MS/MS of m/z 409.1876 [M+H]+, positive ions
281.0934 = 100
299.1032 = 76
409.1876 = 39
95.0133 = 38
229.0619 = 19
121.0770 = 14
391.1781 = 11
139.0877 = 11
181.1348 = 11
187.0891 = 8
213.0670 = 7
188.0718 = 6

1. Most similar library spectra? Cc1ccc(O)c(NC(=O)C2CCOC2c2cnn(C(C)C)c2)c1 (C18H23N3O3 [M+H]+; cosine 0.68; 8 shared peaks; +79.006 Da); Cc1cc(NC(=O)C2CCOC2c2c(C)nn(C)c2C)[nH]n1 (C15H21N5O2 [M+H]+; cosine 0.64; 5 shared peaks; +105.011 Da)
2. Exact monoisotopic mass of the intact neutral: 408.1798
3. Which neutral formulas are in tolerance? C22H24N4O4 (+1.4 ppm), C22H32O3S2 (+2.5 ppm), C18H28N6OS2 (+9.1 ppm), C11H28Cl2F2N10 (-9.9 ppm); 125 CHNOPSFCl formulas within 10 ppm
4. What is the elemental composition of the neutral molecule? C22H24N4O4
5. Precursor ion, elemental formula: C22H25N4O4+
6. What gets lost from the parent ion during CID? H2O (water) to 391.1781
7. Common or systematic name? N-{3-[(2S,3S)-2-[1-(propan-2-yl)-1H-pyrazol-4-yl]oxolane-3-amido]phenyl}furan-3-carboxamide
8. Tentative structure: CC(C)n1cc(C2OCCC2C(=O)Nc2cccc(NC(=O)c3ccoc3)c2)cn1
9. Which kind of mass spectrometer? Bruker timsTOF Pro 2
10. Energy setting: stepped 20/40/60 eV
11. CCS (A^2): 195.0
